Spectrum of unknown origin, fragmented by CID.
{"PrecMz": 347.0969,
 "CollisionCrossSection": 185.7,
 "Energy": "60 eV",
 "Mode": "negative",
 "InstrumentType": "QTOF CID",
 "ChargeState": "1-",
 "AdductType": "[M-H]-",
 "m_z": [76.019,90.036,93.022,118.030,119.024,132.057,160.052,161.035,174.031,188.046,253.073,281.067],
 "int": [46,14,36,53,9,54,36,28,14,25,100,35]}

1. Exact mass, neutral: 348.1034
2. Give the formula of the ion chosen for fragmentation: C16H13F2N4O3-
3. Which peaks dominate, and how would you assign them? 253.073 C13H9N4O2-, 160.052 C8H6N3O-, 132.057 C7H6N3-, 118.030 C7H4NO-, 76.019 C5H2N-
4. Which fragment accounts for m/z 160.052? C8H6N3O-
5. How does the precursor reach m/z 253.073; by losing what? C3H4F2O
6. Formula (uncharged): C16H14F2N4O3
7. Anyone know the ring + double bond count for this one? 11
8. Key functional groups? amide, pyridine, furan, pyrazole
9. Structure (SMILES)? Cn1nc(-c2ccco2)cc1NC(=O)c1ccc(OCC(F)F)nc1
